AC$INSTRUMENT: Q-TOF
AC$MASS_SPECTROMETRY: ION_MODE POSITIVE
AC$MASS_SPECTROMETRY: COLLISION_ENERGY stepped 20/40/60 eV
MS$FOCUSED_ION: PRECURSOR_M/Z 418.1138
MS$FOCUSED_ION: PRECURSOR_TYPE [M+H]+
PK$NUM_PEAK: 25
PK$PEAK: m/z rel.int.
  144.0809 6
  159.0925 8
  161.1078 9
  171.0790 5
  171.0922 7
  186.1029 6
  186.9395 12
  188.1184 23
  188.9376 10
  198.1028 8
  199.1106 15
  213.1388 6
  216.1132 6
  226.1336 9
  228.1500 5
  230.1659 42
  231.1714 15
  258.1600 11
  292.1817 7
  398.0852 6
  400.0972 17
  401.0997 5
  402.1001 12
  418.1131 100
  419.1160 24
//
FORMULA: C20H24BrN3O2
GROUPS: amide; aniline nitrogen; benzene ring; pyrrolidine; furan; aryl bromide
SMILES: Cc1cc(Br)oc1C(=O)Nc1c(N2CCCC2)cccc1N1CCCC1
